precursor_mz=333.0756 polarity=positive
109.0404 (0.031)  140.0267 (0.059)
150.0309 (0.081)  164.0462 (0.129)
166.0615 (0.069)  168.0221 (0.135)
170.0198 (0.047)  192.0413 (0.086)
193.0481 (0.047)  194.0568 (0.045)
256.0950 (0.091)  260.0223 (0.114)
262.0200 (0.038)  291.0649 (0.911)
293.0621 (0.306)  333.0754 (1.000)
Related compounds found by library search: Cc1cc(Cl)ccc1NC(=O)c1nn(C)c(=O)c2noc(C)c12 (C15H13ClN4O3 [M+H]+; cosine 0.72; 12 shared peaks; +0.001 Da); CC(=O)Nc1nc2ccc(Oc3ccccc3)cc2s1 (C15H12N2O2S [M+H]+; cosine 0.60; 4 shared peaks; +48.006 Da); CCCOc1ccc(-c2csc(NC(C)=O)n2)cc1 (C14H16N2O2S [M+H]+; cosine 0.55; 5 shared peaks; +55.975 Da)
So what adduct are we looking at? [M+H]+
What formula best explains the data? C15H13ClN4O3
Ion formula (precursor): C15H14ClN4O3+
What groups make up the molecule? amide; benzene ring; aryl chloride
Resolved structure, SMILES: Cc1c(Cl)cccc1NC(=O)c1nn(C)c(=O)c2noc(C)c12
Which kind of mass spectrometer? Bruker timsTOF Pro 2
Energy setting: 20 eV
CCS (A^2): 178.6
